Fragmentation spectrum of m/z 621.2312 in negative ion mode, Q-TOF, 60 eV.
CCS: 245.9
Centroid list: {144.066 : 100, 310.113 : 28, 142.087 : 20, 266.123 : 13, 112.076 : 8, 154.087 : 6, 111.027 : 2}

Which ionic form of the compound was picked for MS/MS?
[2M-H]-
Determine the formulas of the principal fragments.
310.113 C15H20NO4S-, 266.123 C14H20NO2S-, 144.066 C6H10NO3-, 142.087 C7H12NO2-, 112.076 C6H10NO-
Give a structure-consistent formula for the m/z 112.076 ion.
C6H10NO-
Proposed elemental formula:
C15H21NO4S
Functional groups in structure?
carboxylic acid; amide; thiophene
In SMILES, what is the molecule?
Cc1ccc(CCCC(=O)NC2(C(=O)O)CCOCC2)s1
